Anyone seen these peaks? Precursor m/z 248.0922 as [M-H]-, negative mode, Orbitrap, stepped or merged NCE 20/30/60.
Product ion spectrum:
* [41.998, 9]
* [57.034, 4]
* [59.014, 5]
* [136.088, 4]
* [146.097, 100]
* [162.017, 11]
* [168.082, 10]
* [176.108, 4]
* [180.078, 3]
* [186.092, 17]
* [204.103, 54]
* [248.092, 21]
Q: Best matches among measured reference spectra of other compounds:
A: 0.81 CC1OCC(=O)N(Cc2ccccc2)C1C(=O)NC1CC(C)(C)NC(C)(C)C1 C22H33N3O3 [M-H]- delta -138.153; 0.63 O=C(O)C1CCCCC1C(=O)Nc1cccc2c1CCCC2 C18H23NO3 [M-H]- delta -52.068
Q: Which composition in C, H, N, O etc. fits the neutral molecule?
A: C13H15NO4
Q: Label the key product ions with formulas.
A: 204.103 C12H14NO2-; 186.092 C12H12NO-; 146.097 C10H12N-
Q: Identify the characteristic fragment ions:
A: 59.014 = acetate or sugar cross-ring ion; 41.998 = cyanate
Q: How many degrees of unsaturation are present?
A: 7
Q: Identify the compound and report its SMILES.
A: c1ccc(CN2C(=O)COC(C)C2C(=O)O)cc1
